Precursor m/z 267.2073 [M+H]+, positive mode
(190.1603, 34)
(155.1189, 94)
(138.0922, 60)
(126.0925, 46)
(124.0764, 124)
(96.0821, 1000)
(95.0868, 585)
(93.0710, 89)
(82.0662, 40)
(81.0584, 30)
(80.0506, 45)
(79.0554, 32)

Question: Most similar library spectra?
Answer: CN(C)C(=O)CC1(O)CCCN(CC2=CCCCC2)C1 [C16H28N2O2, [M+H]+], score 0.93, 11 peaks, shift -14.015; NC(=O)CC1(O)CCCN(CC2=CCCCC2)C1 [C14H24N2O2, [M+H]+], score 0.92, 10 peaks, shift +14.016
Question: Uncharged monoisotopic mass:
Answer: 266.1994
Question: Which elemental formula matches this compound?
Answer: C15H26N2O2
Question: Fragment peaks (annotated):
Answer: 124.0764 C7H10NO+; 96.0821 C6H10N+; 95.0868 C7H11+
Question: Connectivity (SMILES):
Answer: CNC(=O)CC1(O)CCCN(CC2=CCCCC2)C1
Question: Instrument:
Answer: Bruker timsTOF Pro 2
Question: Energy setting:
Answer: 40 eV
Question: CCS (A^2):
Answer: 164.2
